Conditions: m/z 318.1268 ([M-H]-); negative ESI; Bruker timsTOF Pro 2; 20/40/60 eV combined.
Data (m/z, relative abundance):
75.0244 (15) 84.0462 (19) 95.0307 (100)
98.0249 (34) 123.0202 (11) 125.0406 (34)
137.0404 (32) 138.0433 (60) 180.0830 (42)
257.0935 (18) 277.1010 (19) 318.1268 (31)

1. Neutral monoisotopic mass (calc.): 319.1332
2. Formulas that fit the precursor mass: C16H18FN3O3 (+2.7 ppm), C12H17N9S (+4.1 ppm), C10H20F3N3O5 (-4.5 ppm), C16H21ClF3N (+8.2 ppm), C10H23ClFN3O5 (+9.6 ppm); 44 CHNOPSFCl formulas within 10 ppm
3. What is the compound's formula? C16H18FN3O3
4. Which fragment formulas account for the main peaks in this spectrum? 180.0830 C10H11FNO-, 138.0433 C6H6N2O2-, 95.0307 C6H4F-
5. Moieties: urea; benzene ring; morpholine; aryl fluoride
6. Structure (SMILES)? Cc1noc(C)c1NC(=O)N1CCOC(c2ccccc2F)C1
7. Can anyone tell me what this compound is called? N-(3,5-dimethyl-1,2-oxazol-4-yl)-2-(2-fluorophenyl)morpholine-4-carboxamide
